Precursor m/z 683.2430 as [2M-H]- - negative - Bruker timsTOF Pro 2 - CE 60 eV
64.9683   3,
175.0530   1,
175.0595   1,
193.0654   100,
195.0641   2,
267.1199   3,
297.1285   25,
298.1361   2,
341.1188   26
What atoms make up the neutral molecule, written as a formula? C15H22N2O5S. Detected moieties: carboxylic acid, tertiary amine, sulfonamide, benzene ring, morpholine. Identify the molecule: 3,4-dimethyl-5-{[2-(morpholin-4-yl)ethyl]sulfamoyl}benzoic acid. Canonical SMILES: Cc1cc(C(=O)O)cc(S(=O)(=O)NCCN2CCOCC2)c1C.
